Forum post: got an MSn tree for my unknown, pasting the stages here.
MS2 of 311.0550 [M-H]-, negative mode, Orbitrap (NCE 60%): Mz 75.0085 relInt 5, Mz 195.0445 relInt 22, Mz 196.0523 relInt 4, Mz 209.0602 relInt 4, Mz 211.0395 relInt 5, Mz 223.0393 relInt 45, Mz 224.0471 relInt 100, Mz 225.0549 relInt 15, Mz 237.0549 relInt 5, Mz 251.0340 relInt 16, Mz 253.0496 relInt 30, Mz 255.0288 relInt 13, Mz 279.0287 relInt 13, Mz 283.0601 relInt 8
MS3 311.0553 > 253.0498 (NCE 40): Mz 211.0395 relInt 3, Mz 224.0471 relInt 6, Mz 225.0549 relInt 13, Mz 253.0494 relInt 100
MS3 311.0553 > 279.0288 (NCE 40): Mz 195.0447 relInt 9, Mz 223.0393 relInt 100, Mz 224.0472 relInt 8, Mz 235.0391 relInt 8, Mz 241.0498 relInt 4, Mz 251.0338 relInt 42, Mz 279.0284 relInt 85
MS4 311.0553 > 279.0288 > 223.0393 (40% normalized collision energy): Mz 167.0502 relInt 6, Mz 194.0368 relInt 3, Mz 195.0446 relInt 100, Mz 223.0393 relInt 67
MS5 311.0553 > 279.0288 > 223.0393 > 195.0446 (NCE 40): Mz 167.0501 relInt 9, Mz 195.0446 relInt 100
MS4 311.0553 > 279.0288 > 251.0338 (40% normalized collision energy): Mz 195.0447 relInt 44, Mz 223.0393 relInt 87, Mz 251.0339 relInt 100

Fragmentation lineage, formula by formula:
C17H11O6- -(C2H2O2)-> C15H9O4-
C17H11O6- -(CH4O)-> C16H7O5- -(C2O2)-> C14H7O3- -(CO)-> C13H7O2-
C17H11O6- -(CH4O)-> C16H7O5- -(CO)-> C15H7O4-
Based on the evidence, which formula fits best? C17H12O6
How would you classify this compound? Anthracenes / Anthracenecarboxylic acids and derivatives
Which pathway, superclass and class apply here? Polyketides > Polycyclic aromatic polyketides
Proper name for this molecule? aloesaponarin I
Can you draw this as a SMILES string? COC(=O)c1c(O)cc2c(c1C)C(=O)c1c(O)cccc1C2=O
